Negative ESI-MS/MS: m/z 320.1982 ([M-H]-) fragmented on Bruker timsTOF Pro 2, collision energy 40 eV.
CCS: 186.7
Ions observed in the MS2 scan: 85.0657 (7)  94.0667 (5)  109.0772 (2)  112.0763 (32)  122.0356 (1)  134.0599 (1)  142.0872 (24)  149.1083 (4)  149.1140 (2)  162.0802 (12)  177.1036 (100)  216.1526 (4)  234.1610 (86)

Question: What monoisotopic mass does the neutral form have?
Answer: 321.2052
Question: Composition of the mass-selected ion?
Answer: C17H26N3O3-
Question: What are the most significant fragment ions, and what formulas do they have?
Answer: 234.1610 C13H20N3O-; 216.1526 C13H18N3-; 177.1036 C10H13N2O-; 162.0802 C9H10N2O-; 149.1083 C9H13N2-; 142.0872 C7H12NO2-; 112.0763 C6H10NO-; 94.0667 C6H8N-
Question: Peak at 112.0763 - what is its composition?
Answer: C6H10NO-
Question: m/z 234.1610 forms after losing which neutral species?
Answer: C4H6O2
Question: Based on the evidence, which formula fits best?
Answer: C17H27N3O3
Question: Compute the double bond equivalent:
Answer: 6
Question: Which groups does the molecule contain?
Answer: carboxylic acid, amide, pyrazole
Question: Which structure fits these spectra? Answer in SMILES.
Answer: Cc1nn(C)c(C)c1CC(C)C(=O)N(CC(C)C(=O)O)C1CC1
Question: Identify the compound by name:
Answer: 3-{N-cyclopropyl-2-[(1,3,5-trimethyl-1H-pyrazol-4-yl)methyl]propanamido}-2-methylpropanoic acid
